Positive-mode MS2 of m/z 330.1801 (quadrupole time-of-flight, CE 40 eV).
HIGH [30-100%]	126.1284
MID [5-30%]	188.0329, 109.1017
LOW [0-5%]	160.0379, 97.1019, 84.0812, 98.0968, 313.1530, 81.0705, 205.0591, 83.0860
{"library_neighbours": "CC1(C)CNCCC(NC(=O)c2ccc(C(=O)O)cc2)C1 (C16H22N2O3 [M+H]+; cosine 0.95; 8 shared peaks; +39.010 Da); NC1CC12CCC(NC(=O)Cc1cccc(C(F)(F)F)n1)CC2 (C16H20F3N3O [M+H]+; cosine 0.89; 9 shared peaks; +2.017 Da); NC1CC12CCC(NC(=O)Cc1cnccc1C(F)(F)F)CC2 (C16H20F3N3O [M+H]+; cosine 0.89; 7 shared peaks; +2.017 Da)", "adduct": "[M+H]+", "neutral_mass": "329.1715", "formula": "C16H22F3N3O", "smiles": "Cc1ncc(C(F)(F)F)cc1C(=O)NC1CCNCC(C)(C)C1"}
